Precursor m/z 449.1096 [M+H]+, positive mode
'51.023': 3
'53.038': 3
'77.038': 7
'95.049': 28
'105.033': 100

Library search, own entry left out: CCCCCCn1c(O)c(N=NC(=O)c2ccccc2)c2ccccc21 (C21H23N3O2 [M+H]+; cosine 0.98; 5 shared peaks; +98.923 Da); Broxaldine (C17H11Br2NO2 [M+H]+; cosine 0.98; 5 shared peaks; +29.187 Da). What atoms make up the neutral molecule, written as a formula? C23H20N4O2S2. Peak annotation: 105.033 C7H5O+, 95.049 C6H7O+, 77.038 C6H5+. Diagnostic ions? 105.033 = benzoyl, 77.038 = phenyl. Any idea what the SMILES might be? COc1ccc(-c2c(C)sc(=NC(=O)c3ccccc3)n2-c2cnc(SC)nc2)cc1. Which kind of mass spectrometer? Orbitrap ID-X. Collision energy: NCE 60%.
